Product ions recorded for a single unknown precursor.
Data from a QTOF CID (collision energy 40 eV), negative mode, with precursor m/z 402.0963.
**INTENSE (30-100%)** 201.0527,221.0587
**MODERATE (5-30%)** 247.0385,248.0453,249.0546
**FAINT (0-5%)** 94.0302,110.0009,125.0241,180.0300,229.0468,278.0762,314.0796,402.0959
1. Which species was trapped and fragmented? [M-H]-
2. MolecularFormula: C21H16F3NO4
3. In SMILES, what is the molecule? COC(=O)c1ccc(CNC(=O)c2ccccc2-c2ccc(C(F)(F)F)cc2)o1
